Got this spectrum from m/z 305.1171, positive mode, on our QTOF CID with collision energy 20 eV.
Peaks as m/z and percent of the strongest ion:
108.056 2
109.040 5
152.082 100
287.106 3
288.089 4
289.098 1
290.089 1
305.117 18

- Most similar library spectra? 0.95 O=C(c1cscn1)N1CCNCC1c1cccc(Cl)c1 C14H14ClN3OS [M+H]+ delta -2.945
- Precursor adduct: [M+H]+
- Empirical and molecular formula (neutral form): C15H17ClN4O
- Which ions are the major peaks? 288.089 C15H15ClN3O+; 287.106 C15H16ClN4+; 152.082 C7H10N3O+; 109.040 C5H5N2O+
- Substructures: amide, secondary amine, benzene ring, piperazine, pyrazole, aryl chloride
- SMILES: c1ccc(C2CN(C(=O)c3cc(C)n[nH]3)CCN2)cc1Cl
